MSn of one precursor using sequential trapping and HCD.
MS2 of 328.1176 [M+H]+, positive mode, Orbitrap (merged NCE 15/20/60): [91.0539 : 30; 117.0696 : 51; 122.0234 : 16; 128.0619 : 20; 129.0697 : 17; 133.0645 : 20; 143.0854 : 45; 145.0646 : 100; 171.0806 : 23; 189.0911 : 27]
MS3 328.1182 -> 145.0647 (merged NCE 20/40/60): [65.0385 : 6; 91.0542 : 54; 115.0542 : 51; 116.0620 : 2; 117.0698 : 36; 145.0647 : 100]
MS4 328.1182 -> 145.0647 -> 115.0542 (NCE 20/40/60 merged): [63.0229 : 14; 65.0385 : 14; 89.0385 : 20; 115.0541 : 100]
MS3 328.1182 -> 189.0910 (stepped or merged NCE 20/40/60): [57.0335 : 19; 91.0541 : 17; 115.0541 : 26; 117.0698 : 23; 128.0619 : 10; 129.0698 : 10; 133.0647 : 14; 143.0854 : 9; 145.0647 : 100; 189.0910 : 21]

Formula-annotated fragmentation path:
C18H18NO5+ -(C8H9NO4)-> C10H9O+ -(CH2O)-> C9H7+
C18H18NO5+ -(C6H5NO3)-> C12H13O2+
What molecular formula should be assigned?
C18H17NO5
Chemical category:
Benzenoids > Benzene and substituted derivatives > Nitrobenzenes
Compound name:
3BDO
Putative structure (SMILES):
O=C1OC(COc2ccccc2[N+](=O)[O-])CC1Cc1ccccc1
